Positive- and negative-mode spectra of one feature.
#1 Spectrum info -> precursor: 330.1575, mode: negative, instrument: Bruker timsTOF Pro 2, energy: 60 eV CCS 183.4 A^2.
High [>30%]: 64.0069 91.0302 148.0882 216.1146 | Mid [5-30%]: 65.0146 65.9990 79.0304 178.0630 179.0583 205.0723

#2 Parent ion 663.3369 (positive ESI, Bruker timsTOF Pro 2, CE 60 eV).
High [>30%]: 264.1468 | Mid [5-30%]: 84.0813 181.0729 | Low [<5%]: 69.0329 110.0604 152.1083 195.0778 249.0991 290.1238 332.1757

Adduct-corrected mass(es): 331.1648 from 330.1575 as [M-H]-; 331.1648 from 663.3369 as [2M+H]+.
What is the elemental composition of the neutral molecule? C16H21N5O3. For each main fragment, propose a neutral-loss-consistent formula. from the [2M+H]+ precursor, 264.1468 C12H18N5O2+, 181.0729 C7H9N4O2+, 152.1083 C9H14NO+, 110.0604 C6H8NO+, 84.0813 C5H10N+. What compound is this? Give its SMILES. Cn1c(NC2CCN(C(=O)C3CC3)CC2)c(C#N)c(=O)n(C)c1=O.
